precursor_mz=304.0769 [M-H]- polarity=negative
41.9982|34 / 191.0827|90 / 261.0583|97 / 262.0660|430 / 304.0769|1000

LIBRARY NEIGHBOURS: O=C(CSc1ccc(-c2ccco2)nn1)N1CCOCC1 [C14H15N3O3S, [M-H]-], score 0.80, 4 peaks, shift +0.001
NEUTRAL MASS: 305.0834
FORMULA: C14H15N3O3S
SMILES: COc1ccc(Cc2n[nH]c(SCC(C)=O)nc2=O)cc1
INSTRUMENT: Orbitrap ID-X
COLLISION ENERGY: NCE 20%
